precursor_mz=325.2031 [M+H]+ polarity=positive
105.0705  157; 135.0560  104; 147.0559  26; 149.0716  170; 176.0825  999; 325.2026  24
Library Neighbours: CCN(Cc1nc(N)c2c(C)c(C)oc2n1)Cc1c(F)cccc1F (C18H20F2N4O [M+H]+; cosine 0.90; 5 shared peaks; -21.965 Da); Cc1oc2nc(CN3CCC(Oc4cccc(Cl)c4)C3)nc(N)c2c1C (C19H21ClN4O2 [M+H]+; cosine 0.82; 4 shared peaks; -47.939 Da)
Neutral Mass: 324.1950
Candidate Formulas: C19H24N4O (+2.5 ppm), C15H30ClFN2O2 (-6.7 ppm), C16H30F2O2S (+7.3 ppm), C16H34ClO2P (-8.2 ppm); 24 CHNOPSFCl formulas within 10 ppm
Formula: C19H24N4O
Fragments: 176.0825 C9H10N3O+; 149.0716 C8H9N2O+; 105.0705 C8H9+
Smiles: CCN(CCc1ccccc1)Cc1nc(N)c2c(C)c(C)oc2n1
Instrument: Bruker timsTOF Pro 2
Collision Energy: 40 eV
Ccs: 176.7
